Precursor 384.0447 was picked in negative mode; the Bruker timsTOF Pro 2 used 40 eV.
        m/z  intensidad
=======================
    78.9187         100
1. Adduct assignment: [M-H]-
2. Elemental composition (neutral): C16H20BrNO5
3. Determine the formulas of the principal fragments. 78.9187 Br-
4. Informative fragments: 78.9187 = bromide
5. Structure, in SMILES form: COc1ccc(Br)c(C(=O)N(CCC(=O)O)CC2CCCO2)c1
